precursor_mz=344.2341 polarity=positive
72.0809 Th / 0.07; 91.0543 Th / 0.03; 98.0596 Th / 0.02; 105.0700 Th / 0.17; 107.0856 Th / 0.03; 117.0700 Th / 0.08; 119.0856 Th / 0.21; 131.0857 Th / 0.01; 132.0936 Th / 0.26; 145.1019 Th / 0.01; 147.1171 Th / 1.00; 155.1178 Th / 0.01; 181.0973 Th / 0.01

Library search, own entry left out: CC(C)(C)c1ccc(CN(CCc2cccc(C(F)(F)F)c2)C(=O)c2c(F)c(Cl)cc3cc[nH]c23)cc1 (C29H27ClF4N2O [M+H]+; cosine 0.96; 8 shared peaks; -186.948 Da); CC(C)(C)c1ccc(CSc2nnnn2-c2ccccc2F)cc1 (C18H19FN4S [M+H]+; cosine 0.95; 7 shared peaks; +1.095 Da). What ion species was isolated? [M+H]+. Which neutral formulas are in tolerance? C17H30FN3O3 (-0.9 ppm), C20H29N3O2 (+2.5 ppm), C10H27F2N9O2 (+3.6 ppm), C15H30ClN7 (+5.0 ppm), C13H26FN9O (+7.0 ppm); 20 CHNOPSFCl formulas within 10 ppm. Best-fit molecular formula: C20H29N3O2. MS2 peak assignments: 147.1171 C11H15+; 132.0936 C10H12+; 119.0856 C9H11+; 117.0700 C9H9+; 91.0543 C7H7+; 72.0809 C4H10N+. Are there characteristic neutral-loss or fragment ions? 91.0543 = benzyl/tropylium. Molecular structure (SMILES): CC(C)(C)c1ccc(CNC(=O)NCC2CC(=O)N(C3CC3)C2)cc1. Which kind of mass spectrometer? Bruker timsTOF Pro 2. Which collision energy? 40 eV. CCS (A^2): 181.3.
